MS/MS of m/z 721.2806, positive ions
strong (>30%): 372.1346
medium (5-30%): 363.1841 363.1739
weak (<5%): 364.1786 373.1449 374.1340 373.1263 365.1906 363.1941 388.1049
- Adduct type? [2M+Na]+
- What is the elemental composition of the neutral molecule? C17H23N3O3S
- Instrument: Bruker timsTOF Pro 2
- CE: 20 eV
- CCS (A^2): 259.6
